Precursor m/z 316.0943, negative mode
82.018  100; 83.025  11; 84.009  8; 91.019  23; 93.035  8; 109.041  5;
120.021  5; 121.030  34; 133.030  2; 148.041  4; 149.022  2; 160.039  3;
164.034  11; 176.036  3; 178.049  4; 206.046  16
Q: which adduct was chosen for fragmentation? [M-H]-
Top-ranked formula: C15H15N3O5
Identify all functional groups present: amide; benzene ring; pyrazole
Proposed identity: N-[(3S,4S)-4-(1H-pyrazol-4-yloxy)oxolan-3-yl]-1,3-dioxaindane-5-carboxamide
Structure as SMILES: O=C(NC1COCC1Oc1cn[nH]c1)c1ccc2c(c1)OCO2
Instrument: Bruker timsTOF Pro 2
CE: 40 eV
CCS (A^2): 173.5
